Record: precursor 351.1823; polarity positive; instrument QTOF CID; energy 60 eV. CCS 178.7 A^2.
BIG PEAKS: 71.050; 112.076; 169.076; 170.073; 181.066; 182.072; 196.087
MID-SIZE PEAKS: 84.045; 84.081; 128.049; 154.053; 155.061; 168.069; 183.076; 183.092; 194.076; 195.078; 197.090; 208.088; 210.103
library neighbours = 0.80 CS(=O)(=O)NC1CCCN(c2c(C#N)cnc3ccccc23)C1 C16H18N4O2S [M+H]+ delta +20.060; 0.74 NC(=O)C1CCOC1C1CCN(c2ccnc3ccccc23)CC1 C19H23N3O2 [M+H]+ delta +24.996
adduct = [M+H]+
candidate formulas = C17H31FO2S2 (+0.2 ppm), C17H23FN4O3 (-1.1 ppm), C12H24ClFN8O (+1.3 ppm), C20H22N4O2 (+2.1 ppm), C17H32ClO3P (-7.8 ppm); 47 CHNOPSFCl formulas within 10 ppm
formula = C20H22N4O2
fragments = 196.087 C12H10N3+; 182.072 C11H8N3+; 170.073 C10H8N3+; 169.076 C11H9N2+; 155.061 C10H7N2+; 112.076 C6H10NO+; 84.081 C5H10N+; 71.050 C4H7O+
groups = amide; nitrile; benzene ring; pyridine
smiles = N#Cc1cnc2ccccc2c1N1CCCN(C(=O)C2CCCO2)CC1
name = 4-[4-(oxolane-2-carbonyl)-1,4-diazepan-1-yl]quinoline-3-carbonitrile
